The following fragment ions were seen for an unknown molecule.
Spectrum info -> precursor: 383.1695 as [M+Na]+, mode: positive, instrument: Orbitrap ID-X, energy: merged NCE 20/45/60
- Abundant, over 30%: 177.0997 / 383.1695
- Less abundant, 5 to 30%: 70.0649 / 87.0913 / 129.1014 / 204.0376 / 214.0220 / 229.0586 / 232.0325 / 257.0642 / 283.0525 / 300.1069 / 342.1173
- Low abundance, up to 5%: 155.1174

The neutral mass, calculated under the [M+Na]+ assumption, is 383.1695 - 22.9892 = 360.1803 Da.
Got 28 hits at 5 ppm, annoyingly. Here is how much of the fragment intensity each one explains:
C18H24N4O4 +1.5 ppm, 81%
C16H26F2N4OS +2.1 ppm, 81%
C14H31F2N2O2PS -2.5 ppm, 77%
C13H25ClN8O2 +3.8 ppm, 81%
C12H25N8O3P +4.3 ppm, 62%
Equal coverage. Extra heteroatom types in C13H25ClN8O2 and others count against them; C18H24N4O4 stands (+1.5 ppm, RDBE 9).
Assigned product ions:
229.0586 C10H10N2NaO3+, loss of C8H14N2O
177.0997 C8H14N2NaO+, loss of C10H10N2O3
155.1174 C8H15N2O+, loss of C10H9N2NaO3
129.1014 C6H13N2O+, loss of C12H11N2NaO3
87.0913 C4H11N2+, loss of C14H13N2NaO4
70.0649 C4H8N+, loss of C14H16N3NaO4; pyrrolinium (proline/pyrrolidine immonium)
Putative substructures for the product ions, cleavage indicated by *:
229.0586 *C(=O)NCc1cccc(OCC(N)=O)c1
177.0997 *N1CCCC1C(=O)NC1CC1
155.1174 *N1CCCC1C(=O)NC1CC1
129.1014 *CNC(=O)N1CCCC1*
Match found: C18H24N4O4 / NC(=O)COc1cccc(CNC(=O)N2CCCC2C(=O)NC2CC2)c1
